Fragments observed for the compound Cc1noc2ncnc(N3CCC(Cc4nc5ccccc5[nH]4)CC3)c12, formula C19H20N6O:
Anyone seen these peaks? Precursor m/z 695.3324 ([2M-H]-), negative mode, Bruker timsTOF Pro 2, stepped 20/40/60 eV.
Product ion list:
>30%: m/z 347.162 [C19H19N6O-]
5-30%: m/z 149.046 [C6H5N4O-]
<5%: m/z 185.110 [C12H13N2-]	197.108 [C13H13N2-]
